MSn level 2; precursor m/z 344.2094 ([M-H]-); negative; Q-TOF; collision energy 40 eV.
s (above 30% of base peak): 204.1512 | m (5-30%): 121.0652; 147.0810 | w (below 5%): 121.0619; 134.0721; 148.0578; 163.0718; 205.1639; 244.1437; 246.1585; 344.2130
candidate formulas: C18H27N5O2 (+0.6 ppm), C18H35NOS2 (+1.9 ppm), C13H28ClN9 (+3.1 ppm), C16H32N3O3P (-4.2 ppm), C17H31NO6 (+4.5 ppm); 18 CHNOPSFCl formulas within 10 ppm
formula: C18H27N5O2
groups: amide; lactam; tertiary amine; pyridine; piperidine; piperazine
smiles: Cc1cc(NC(=O)CN2CCNC(=O)C2)cnc1N1CCCCC1C
